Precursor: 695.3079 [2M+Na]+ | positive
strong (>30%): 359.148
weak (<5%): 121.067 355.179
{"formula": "C19H20N4O2", "precursor_ion": "C38H40N8NaO4+", "smiles": "c1ccccc1Cc1c[nH]cc1C(=O)N1CCC(c2nc(C)no2)C1", "name": "5-[1-(4-benzyl-1H-pyrrole-3-carbonyl)pyrrolidin-3-yl]-3-methyl-1,2,4-oxadiazole", "instrument": "Bruker timsTOF Pro 2", "collision_energy": "20/40/60 eV combined", "ccs": "246.5"}
